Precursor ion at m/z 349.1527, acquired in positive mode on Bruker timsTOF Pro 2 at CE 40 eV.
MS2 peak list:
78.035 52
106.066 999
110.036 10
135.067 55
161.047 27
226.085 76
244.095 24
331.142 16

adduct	[M+H]+
neutral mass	348.1447
precursor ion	C17H17N8O+
fragments	226.085 C10H8N7+, 135.067 C6H7N4+, 106.066 C7H8N+
formula	C17H16N8O
rdbe	14
groups	amide; pyridine; pyrazole; pyrimidine
smiles	Cc1ccnc2nc(C(=O)Nc3ccn(CCc4ccccn4)n3)nn12
